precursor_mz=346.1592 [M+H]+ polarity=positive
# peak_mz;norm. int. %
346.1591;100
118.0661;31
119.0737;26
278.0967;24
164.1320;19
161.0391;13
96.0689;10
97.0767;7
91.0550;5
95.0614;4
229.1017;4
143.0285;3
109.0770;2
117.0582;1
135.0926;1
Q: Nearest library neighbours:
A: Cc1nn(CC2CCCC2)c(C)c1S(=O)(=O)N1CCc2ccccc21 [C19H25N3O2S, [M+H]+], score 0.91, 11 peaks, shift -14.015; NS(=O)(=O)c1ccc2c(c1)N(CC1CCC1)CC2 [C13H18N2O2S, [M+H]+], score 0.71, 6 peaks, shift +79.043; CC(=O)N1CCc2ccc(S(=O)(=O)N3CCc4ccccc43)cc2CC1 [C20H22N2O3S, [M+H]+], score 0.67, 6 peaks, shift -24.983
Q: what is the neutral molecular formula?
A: C18H23N3O2S
Q: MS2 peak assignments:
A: 278.0967 C13H16N3O2S+, 119.0737 C8H9N+, 118.0661 C8H8N+
Q: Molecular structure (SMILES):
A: Cc1nn(CC2CCC2)c(C)c1S(=O)(=O)N1CCc2ccccc21
Q: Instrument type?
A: Bruker timsTOF Pro 2
Q: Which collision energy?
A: stepped 20/40/60 eV
Q: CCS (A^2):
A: 180.4
